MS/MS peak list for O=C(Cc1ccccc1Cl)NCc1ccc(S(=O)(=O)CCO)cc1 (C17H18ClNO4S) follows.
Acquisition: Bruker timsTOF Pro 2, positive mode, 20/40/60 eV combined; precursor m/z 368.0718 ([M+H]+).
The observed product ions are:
77.039 <12> [C6H5+]
79.054 <5> [C6H7+]
91.054 <22> [C7H7+]
106.065 <8> [C7H8N+]
107.049 <100>
125.016 <15> [C7H6Cl+]
258.068 <10> [C15H13ClNO+]
260.084 <7> [C15H15ClNO+]
274.062 <7>
368.072 <52> [C17H19ClNO4S+]
